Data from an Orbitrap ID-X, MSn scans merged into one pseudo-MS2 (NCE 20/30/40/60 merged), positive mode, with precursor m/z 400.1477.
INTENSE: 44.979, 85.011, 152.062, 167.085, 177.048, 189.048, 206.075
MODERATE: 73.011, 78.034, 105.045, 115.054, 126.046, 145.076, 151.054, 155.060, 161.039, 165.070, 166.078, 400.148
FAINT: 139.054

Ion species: [M+H]+. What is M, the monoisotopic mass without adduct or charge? 399.1405. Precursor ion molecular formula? C24H22N3OS+. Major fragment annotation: 206.075 C10H12N3S+, 189.048 C10H9N2S+, 177.048 C9H9N2S+, 167.085 C13H11+, 166.078 C13H10+, 165.070 C13H9+, 78.034 C5H4N+. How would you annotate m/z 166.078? C13H10+. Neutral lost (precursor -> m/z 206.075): C14H10O. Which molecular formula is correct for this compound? C24H21N3OS. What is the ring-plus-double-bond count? 16. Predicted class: Benzenoids > Benzene and substituted derivatives > Diphenylmethanes. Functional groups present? amide; benzene ring; pyridine; thiazole. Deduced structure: O=C(NCCc1csc(-c2ccccn2)n1)C(c1ccccc1)c1ccccc1.
